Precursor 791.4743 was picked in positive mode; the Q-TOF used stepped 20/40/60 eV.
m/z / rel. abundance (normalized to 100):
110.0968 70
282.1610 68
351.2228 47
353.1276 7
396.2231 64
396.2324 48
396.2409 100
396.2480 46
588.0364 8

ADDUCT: [2M+H]+
NEUTRAL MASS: 395.2321
FORMULA: C22H29N5O2
GROUPS: amide; tertiary amine; benzene ring; piperidine; pyrrolidine; pyrazole
SMILES: Cc1nn(CC(=O)N2CCC(N3CCCC3C(N)=O)CC2)cc1-c1ccccc1
